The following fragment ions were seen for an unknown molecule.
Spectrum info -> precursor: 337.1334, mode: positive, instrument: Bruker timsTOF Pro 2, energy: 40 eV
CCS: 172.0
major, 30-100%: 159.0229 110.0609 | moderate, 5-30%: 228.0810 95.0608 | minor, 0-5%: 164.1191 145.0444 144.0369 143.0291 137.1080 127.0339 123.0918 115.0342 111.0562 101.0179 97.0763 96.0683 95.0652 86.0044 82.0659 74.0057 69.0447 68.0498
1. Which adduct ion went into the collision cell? [M+H]+
2. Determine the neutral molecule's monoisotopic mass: 336.1256
3. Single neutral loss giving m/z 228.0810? C6H7NO
4. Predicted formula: C15H20N4O3S
5. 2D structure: Cc1ccc(OC2CCN(S(=O)(=O)c3cn(C)c(C)n3)C2)cn1
6. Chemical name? 5-({1-[(1,2-dimethyl-1H-imidazol-4-yl)sulfonyl]pyrrolidin-3-yl}oxy)-2-methylpyridine
